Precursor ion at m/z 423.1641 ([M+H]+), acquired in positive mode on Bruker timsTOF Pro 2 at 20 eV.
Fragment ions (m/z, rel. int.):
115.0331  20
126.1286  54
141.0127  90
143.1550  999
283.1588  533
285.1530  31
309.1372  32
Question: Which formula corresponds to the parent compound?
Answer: C18H26N6O2S2
Question: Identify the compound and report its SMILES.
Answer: n1cc(C)sc1NC(=O)NCC1CCCC(CNC(=O)Nc2ncc(C)s2)C1
